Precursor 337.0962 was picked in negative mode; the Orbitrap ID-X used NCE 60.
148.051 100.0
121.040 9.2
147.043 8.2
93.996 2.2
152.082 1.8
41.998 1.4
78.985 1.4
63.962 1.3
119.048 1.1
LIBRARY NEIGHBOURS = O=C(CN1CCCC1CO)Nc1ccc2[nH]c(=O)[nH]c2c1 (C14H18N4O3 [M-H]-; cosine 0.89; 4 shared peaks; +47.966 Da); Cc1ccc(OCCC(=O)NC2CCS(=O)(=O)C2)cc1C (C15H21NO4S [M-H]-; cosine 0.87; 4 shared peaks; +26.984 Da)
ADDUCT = [M-H]-
NEUTRAL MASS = 338.1049
FORMULA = C14H18N4O4S
FRAGMENTS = 148.051 C7H6N3O-; 147.043 C7H5N3O-; 121.040 C6H5N2O-
SMILES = Cc1ccc(-c2noc(C3CCN(S(C)(=O)=O)CC3)n2)c(=O)[nH]1
